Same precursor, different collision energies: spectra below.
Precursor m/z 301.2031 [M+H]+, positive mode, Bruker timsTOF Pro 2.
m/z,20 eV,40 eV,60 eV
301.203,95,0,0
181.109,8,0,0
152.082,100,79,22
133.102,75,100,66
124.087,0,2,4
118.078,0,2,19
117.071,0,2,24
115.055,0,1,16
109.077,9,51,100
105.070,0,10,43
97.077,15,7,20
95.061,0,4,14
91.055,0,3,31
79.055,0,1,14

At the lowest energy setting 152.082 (C7H10N3O+) is the base peak; at the highest, 109.077 (C6H9N2+) is.
Question: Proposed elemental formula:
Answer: C17H24N4O
Question: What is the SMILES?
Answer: C(NC(=O)NCc1cc(C)nn1C)c1c(C)cc(C)cc1C
Question: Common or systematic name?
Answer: 3-[(1,3-dimethyl-1H-pyrazol-5-yl)methyl]-1-[(2,4,6-trimethylphenyl)methyl]urea
